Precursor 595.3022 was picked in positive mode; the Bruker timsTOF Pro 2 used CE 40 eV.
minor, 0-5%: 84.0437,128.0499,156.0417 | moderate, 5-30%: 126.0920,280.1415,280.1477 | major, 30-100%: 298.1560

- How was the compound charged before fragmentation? [2M+H]+
- Neutral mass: 297.1477
- What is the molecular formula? C17H19N3O2
- Which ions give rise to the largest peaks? 298.1560 C17H20N3O2+; 126.0920 C7H12NO+
- Inferred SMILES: c1cc2ccccc2c(C(=O)NC2CCN(C(C)C)C2=O)n1
